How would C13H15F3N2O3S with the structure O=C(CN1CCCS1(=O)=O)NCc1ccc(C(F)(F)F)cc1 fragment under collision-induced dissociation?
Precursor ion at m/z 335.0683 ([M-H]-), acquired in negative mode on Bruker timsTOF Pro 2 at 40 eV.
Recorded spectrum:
# intense, above 30% of base peak
91.982 [CH2NO2S-],120.013 [C3H6NO2S-]
# moderate, 5-30%
63.963 [O2S-],64.971 [HO2S-],90.987 [C2H3O2S-],145.027 [C7H4F3-],231.074
# faint, below 5%
96.046
Ion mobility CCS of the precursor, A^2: 172.3
